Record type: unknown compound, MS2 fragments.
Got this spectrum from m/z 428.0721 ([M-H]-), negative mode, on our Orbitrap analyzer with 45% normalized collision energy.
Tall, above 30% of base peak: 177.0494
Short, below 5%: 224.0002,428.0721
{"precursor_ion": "C18H17F3N3O2S2-", "fragments": "224.0002 C7H5F3NO2S-; 177.0494 C9H9N2S-", "formula": "C18H18F3N3O2S2", "smiles": "Cc1nn(CCNS(=O)(=O)c2cccc(C(F)(F)F)c2)c(C)c1-c1ccsc1"}
